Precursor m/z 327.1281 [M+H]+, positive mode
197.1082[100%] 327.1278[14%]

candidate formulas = C17H18N4OS (+2.1 ppm), C22H15FN2 (-3.4 ppm), C12H18F4N4S (+6.1 ppm), C14H28ClO2PS (-8.6 ppm); 54 CHNOPSFCl formulas within 10 ppm
formula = C17H18N4OS
fragments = 197.1082 C13H13N2+
rdbe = 11
smiles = Cc1nc(CSCc2nn(-c3ccccc3)c3c2CCC3)no1
instrument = Bruker timsTOF Pro 2
collision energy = 20 eV
ccs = 175.4
